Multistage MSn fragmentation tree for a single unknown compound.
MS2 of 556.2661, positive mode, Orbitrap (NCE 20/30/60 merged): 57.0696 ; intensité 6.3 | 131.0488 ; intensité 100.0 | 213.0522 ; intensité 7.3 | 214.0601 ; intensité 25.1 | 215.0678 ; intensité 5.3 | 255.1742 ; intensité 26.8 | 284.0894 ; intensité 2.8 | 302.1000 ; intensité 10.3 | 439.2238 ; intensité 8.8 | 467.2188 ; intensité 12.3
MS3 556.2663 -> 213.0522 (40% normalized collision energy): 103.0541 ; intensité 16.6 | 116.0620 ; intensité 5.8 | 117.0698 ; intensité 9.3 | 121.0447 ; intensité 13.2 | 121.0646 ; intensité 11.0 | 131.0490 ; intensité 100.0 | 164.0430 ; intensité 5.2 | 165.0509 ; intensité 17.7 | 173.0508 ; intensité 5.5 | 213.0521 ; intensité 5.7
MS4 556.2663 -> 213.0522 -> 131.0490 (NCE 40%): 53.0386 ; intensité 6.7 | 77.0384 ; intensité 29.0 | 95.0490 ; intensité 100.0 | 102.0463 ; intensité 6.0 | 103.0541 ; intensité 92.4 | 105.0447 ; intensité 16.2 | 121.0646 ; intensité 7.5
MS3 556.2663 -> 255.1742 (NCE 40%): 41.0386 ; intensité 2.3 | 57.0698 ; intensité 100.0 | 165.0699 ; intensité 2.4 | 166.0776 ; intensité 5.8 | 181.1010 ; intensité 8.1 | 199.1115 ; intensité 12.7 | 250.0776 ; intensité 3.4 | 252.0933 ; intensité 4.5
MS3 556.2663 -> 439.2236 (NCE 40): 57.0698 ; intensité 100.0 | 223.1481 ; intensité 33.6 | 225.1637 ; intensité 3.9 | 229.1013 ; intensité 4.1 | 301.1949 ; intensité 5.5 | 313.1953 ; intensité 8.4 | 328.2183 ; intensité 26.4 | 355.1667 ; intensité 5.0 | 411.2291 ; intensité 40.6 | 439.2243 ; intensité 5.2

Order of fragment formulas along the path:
C32H37F3NO4+ -(C21H29NO3)-> C11H8F3O+ -(C2HF3)-> C9H7O+
C32H37F3NO4+ -(C14H14F3NO3)-> C18H23O+
Question: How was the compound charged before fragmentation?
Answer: [M+H]+
Question: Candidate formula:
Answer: C32H36F3NO4
Question: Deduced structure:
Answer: Cc1cc(OC(CCC(F)(F)F)c2ccc(C(=O)NCCC(=O)O)cc2)cc(C)c1-c1ccc(C(C)(C)C)cc1
Question: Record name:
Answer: Adomeglivant
